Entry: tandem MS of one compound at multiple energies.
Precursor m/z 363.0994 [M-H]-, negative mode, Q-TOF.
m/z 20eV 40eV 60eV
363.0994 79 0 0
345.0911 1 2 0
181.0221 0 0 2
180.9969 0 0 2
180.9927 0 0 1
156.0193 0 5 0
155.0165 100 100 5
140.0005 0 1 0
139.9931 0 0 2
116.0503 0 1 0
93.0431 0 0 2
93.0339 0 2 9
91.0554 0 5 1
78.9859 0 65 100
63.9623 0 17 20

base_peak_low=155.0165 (C7H7O2S-); base_peak_high=78.9859 (CH3O2S-)
- Write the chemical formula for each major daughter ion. 155.0165 C7H7O2S-; 78.9859 CH3O2S-; 63.9623 O2S-
- Predicted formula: C15H19F3N2O3S
- Deduced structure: CS(=O)(=O)c1ccccc1C(=O)NC1CCN(CC(F)(F)F)CC1
